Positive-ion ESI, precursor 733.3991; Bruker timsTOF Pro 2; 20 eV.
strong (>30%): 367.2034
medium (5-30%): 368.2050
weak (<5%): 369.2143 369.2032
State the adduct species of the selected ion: [2M+H]+. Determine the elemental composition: C19H27FN2O4.
